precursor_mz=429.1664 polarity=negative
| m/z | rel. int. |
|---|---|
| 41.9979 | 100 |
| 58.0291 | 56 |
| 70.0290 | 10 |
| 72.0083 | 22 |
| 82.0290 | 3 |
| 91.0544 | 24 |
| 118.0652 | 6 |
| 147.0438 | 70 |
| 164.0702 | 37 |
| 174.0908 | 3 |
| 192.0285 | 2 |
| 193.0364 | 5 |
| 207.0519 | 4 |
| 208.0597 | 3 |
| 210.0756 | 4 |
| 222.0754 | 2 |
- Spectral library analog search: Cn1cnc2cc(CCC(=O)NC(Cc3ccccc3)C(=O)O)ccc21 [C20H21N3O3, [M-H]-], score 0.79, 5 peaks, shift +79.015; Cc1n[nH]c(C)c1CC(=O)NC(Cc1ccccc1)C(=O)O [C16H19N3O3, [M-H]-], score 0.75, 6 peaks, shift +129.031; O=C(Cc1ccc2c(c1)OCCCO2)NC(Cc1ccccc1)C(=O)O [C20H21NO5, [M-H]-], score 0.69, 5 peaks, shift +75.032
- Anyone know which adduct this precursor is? [M-H]-
- Which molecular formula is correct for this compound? C22H26N2O7
- Major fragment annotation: 41.9979 CNO-
- Molecular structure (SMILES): COc1cc(C(=O)NCCC(=O)NC(Cc2ccccc2)C(=O)O)cc(OC)c1OC
- Which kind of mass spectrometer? Orbitrap ID-X
- Which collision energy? NCE 60%
